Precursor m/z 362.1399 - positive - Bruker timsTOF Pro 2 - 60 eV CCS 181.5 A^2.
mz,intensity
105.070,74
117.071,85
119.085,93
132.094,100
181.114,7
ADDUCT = [M+Na]+
NEUTRAL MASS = 339.1504
CANDIDATE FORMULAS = C17H25NO4S (+0.7 ppm), C10H25N7O2S2 (-1.3 ppm), C18H26FNS2 (+4.7 ppm), C21H17N5 (+6.7 ppm), C9H21F4N5O4 (-6.7 ppm); 41 CHNOPSFCl formulas within 10 ppm
FORMULA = C17H25NO4S
FRAGMENTS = 132.094 C10H12+, 119.085 C9H11+, 117.071 C9H9+
GROUPS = ester, sulfone, tertiary amine, benzene ring
NAME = (4-tert-butylphenyl)methyl 2-(1,1-dioxo-1lambda6-thiomorpholin-4-yl)acetate
SMILES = N1(CC(=O)OCc2ccc(C(C)(C)C)cc2)CCS(=O)(=O)CC1
